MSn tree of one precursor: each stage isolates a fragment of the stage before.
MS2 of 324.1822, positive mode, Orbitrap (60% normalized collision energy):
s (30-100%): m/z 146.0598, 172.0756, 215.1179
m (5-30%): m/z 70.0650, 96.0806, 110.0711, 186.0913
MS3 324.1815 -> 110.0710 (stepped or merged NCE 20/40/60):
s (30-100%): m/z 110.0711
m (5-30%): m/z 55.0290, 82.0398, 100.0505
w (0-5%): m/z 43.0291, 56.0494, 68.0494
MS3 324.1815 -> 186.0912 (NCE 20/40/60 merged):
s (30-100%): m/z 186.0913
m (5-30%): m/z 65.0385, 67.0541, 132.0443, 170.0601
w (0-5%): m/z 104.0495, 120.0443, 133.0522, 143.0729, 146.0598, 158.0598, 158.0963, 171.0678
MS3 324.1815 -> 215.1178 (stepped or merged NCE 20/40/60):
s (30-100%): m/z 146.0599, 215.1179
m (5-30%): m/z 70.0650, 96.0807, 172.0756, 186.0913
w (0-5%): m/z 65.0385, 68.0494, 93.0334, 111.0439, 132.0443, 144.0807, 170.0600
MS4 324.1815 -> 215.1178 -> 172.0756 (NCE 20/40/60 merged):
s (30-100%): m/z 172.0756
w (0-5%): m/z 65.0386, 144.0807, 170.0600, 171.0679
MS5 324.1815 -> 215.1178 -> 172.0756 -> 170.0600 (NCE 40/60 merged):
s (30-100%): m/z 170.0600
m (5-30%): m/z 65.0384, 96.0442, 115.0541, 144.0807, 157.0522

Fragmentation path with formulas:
C18H22N5O+ -(C13H14N2O)-> C5H8N3+
C18H22N5O+ -(C6H10N4)-> C12H12NO+
C18H22N5O+ -(C5H7N3)-> C13H15N2O+ -(C2H5N)-> C11H10NO+ -(H2)-> C11H8NO+
Anyone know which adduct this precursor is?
[M+H]+
What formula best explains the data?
C18H21N5O
Structure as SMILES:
c1ccc2oc(C3CCCN(Cc4nnc5n4CCC5)C3)nc2c1
